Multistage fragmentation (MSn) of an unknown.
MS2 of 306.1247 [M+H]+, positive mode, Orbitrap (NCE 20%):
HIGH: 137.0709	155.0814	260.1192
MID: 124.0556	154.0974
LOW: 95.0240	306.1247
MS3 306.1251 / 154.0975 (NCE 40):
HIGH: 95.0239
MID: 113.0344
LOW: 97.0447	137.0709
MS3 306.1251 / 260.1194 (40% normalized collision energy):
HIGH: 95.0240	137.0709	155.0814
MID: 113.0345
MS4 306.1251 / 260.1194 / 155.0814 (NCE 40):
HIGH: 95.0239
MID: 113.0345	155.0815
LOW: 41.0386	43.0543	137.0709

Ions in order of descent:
C15H17FN3O3+, minus C8H5FO2 gives C7H12N3O+
C15H17FN3O3+, minus CH2O2 gives C14H15FN3O+
Write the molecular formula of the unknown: C15H16FN3O3. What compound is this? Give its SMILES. CC(C)n1ccc(C(=O)NC(C(=O)O)c2ccccc2F)n1.
